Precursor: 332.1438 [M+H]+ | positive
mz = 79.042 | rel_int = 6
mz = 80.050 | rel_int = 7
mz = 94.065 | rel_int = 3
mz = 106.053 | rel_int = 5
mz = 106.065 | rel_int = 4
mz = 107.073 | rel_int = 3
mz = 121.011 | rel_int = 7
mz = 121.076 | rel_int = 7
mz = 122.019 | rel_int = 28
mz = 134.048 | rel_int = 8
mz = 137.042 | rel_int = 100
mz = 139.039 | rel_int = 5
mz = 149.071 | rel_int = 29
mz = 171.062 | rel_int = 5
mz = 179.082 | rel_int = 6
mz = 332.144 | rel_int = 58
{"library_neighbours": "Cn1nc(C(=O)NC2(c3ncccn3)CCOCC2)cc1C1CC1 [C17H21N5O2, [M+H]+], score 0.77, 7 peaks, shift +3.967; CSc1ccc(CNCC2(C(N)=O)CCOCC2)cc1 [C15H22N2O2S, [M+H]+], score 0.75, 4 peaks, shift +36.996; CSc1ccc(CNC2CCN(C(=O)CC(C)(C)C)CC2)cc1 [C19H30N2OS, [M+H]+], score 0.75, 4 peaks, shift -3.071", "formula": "C17H21N3O2S", "precursor_ion": "C17H22N3O2S+", "smiles": "CSc1ccc(CNC(=O)CCc2c(C)nc(=O)[nH]c2C)cc1", "instrument": "Bruker timsTOF Pro 2", "collision_energy": "stepped 20/40/60 eV", "ccs": "168.3"}
